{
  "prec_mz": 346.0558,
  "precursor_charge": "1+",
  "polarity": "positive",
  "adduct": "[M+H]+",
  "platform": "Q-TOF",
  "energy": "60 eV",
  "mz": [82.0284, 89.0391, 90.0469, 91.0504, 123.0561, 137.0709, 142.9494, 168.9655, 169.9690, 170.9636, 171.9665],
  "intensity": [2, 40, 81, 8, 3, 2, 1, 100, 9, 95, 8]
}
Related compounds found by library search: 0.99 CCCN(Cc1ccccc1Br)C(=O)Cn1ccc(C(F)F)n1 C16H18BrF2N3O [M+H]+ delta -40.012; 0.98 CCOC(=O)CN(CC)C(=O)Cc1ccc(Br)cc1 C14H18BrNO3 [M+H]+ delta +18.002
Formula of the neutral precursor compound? C16H16BrN3O
Identify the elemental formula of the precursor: C16H17BrN3O+
Contained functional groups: nitrile; benzene ring; pyridine; aryl bromide
Known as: 4-[(2-{[(4-bromophenyl)methyl]amino}pyridin-3-yl)oxy]butanenitrile
Deduced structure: N#CCCCOc1cccnc1NCc1ccc(Br)cc1
